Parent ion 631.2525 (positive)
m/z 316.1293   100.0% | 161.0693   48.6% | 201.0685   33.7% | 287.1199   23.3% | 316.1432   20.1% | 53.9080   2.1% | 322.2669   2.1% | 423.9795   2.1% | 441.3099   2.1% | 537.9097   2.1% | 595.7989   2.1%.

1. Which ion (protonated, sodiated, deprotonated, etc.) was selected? [2M+H]+
2. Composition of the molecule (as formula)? C16H17N3O4
3. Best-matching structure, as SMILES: Cc1cccc2c(=O)n(CC(=O)N3CCCC3C(=O)O)cnc12
4. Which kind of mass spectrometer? Bruker timsTOF Pro 2
5. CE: 60 eV
6. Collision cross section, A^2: 233.3
